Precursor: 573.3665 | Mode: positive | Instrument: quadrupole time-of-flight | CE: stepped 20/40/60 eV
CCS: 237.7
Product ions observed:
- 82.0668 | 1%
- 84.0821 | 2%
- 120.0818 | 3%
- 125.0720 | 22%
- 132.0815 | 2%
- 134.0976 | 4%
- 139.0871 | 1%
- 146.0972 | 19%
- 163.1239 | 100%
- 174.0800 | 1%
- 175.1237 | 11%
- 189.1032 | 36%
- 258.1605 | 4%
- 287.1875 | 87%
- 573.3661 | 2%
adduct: [2M+H]+
formula: C16H22N4O
groups: secondary amine; aniline nitrogen; urea; benzene ring; piperidine; pyrrolidine
smiles: CN1CCN(C(=O)NC2C3CNCC32)Cc2ccccc21
